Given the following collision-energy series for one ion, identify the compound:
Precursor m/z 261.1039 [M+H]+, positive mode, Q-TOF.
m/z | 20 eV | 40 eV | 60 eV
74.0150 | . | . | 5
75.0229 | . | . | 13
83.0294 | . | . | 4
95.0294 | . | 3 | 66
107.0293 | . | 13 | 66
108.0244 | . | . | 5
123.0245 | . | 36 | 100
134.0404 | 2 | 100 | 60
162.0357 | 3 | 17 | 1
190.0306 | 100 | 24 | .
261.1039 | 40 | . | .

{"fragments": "190.0306 C10H5FNO2+; 162.0357 C9H5FNO+; 134.0404 C8H5FN+; 95.0294 C6H4F+; 75.0229 C6H3+", "formula": "C14H13FN2O2", "smiles": "CC1CN(C(=O)c2ncoc2-c2ccccc2F)C1"}
